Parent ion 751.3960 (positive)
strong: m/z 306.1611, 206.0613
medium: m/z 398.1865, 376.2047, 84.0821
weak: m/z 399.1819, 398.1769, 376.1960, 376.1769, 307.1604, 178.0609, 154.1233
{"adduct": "[2M+H]+", "formula": "C23H25N3O2", "fragments": "306.1611 C19H20N3O+; 206.0613 C14H8NO+; 84.0821 C5H10N+", "diagnostic_ions": "84.0821 = tetrahydropyridinium (piperidine type)", "smiles": "CC(C)C(=O)N1CCC(NC(=O)c2ccccc2-c2ccccc2C#N)CC1", "name": "2'-cyano-N-[1-(2-methylpropanoyl)piperidin-4-yl]-[1,1'-biphenyl]-2-carboxamide", "instrument": "Bruker timsTOF Pro 2", "collision_energy": "60 eV", "ccs": "267.6"}
